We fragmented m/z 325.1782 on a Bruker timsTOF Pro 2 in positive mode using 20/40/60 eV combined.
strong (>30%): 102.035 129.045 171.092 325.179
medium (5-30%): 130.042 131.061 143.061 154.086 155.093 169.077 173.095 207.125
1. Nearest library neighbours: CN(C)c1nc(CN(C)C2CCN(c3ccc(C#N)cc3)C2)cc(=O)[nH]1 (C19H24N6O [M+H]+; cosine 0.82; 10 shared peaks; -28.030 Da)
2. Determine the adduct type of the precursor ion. [M+H]+
3. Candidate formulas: C17H20N6O (+3.3 ppm), C22H22F2 (+6.1 ppm), C18H25FO4 (-8.5 ppm); 33 CHNOPSFCl formulas within 10 ppm
4. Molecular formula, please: C17H20N6O
5. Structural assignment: n1c(CN(C)C2CCN(c3ccc(C#N)cc3)C2)cc(=O)[nH]c1N
6. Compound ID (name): 4-(3-{[(2-amino-6-oxo-1,6-dihydropyrimidin-4-yl)methyl](methyl)amino}pyrrolidin-1-yl)benzonitrile
